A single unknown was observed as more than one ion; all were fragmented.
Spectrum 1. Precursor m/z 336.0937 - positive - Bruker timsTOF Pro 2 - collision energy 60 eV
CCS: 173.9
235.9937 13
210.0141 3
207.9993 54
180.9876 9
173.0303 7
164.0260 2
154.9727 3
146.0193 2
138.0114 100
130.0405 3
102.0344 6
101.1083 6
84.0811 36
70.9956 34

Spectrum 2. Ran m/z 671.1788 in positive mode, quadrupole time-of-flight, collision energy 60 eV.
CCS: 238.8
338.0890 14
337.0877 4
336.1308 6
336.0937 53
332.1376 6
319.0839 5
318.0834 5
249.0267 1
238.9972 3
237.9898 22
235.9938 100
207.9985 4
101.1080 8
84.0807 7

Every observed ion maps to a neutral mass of 335.0864 from 336.0937 as [M+H]+; 335.0858 from 671.1788 as [2M+H]+.
Formula	C16H18ClN3OS
Fragments	from the [2M+H]+ precursor, 336.0937 C16H19ClN3OS+, 318.0834 C16H17ClN3S+, 235.9938 C11H7ClNOS+, 101.1080 C5H13N2+, 84.0807 C5H10N+
Smiles	NCC1CCN(C(=O)Cc2csc(-c3ccccc3Cl)n2)C1
